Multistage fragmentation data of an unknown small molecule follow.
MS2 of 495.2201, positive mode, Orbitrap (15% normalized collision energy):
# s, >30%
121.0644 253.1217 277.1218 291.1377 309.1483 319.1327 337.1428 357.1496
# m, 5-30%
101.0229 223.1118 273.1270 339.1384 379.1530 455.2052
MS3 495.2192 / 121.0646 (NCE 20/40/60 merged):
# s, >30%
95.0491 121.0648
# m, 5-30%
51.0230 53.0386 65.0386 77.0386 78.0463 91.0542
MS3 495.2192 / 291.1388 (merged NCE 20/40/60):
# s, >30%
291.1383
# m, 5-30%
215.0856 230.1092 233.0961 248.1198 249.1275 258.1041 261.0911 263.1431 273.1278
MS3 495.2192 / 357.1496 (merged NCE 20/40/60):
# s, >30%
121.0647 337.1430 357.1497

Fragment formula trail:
C26H33F2O7+, minus C18H24F2O6 gives C8H9O+
C26H33F2O7+, minus C9H13FO4 gives C17H20FO3+
C26H33F2O7+, minus C5H11FO3 gives C21H22FO4+
Adduct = [M+H]+
Formula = C26H32F2O7
Smiles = O=C1C=CC2(C)C(=C1)C(F)CC1C3CC4OC(C)(C)OC4(C(=O)COC(C)=O)C3(C)CC(O)C12F
Name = fluocinonide
